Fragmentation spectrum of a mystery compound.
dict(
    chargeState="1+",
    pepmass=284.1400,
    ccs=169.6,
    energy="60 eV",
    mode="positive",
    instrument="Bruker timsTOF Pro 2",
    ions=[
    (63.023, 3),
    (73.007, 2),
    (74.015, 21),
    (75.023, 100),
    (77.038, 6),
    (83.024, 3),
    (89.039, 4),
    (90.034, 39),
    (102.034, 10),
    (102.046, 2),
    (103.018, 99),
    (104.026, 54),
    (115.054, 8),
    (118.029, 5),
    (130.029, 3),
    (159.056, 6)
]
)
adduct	[M+H]+
neutral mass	283.1321
precursor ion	C16H18N3O2+
fragments	159.056 C9H7N2O+, 103.018 C7H3O+, 77.038 C6H5+, 75.023 C6H3+, 74.015 C6H2+
diagnostic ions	77.038 = phenyl
formula	C16H17N3O2
rdbe	10
groups	amide, benzene ring
smiles	C=CCN(CC=C)C(=O)c1ccc(-c2nc(C)no2)cc1
